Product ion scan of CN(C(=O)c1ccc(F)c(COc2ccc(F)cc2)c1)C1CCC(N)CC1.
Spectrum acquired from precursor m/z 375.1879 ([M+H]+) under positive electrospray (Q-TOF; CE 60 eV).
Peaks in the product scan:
+++, > 30 % at m/z 136.032 [C8H5FO+] 108.037 [C7H5F+].
++, 5–30 % at m/z 167.075 [C9H10FNO+] 166.068 110.053 107.030 [C7H4F+] 81.070 [C6H9+] 79.055 [C6H7+].
+, ≤ 5 % at m/z 247.058 [C14H9F2O2+] 153.058 118.065 [C8H8N+] 98.096 [C6H12N+].
CCS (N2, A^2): 194.0
